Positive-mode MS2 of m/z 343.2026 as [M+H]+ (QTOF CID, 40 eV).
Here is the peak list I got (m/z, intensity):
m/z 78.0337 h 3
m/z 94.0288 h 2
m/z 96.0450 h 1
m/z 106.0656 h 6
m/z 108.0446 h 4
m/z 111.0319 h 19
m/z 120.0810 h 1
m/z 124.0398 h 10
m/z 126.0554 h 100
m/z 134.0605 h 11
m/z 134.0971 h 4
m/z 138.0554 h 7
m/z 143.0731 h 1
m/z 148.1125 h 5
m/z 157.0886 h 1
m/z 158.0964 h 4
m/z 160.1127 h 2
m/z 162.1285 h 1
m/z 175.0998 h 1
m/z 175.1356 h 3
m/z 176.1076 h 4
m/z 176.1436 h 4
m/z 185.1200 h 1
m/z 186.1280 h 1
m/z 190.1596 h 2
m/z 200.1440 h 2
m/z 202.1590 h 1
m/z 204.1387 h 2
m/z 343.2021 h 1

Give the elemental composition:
C20H26N2O3
Which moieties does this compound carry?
amide; methoxy; benzene ring; pyridine
Assigned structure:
COc1ncccc1OCC(=O)Nc1c(C(C)C)cccc1C(C)C
